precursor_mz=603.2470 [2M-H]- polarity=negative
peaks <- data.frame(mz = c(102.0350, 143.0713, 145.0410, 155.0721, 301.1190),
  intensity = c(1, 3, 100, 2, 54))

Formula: C16H18N2O4
Groups: carboxylic acid, amide, nitrile, benzene ring
Smiles: N#Cc1ccc(C(=O)NCC(C(=O)O)C2CCOCC2)cc1
Instrument: Bruker timsTOF Pro 2
Collision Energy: 60 eV
Ccs: 237.3
